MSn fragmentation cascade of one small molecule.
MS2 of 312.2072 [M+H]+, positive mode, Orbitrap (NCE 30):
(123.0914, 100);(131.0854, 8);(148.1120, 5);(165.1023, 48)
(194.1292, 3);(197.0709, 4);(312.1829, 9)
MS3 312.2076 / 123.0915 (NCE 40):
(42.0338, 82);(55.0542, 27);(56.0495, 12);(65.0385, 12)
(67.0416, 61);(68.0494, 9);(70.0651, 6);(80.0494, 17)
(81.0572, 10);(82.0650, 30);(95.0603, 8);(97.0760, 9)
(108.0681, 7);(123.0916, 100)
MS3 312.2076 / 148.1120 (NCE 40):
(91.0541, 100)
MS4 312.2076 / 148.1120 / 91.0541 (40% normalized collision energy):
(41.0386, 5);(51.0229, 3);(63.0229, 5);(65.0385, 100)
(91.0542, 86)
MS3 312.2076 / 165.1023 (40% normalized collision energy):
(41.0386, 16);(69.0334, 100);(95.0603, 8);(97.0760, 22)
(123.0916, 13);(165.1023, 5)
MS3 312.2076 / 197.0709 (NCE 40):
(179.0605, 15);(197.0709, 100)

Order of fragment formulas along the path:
C19H26N3O+, minus C12H15NO gives C7H11N2+
C19H26N3O+, minus C9H12N2O gives C10H14N+, minus C3H7N gives C7H7+
C19H26N3O+, minus C10H13N gives C9H13N2O+
{"formula": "C19H25N3O", "smiles": "Cc1n[nH]c(C)c1C(C)CC(=O)N1CC(C)C1c1ccccc1"}
